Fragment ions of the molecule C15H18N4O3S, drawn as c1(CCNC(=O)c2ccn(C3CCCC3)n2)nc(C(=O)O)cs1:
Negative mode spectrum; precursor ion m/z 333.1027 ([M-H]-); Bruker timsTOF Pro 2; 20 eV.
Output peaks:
strong (>30%): 202.098 289.112 [C14H17N4OS-]
medium (5-30%): 128.992 203.082 333.102 [C15H17N4O3S-]
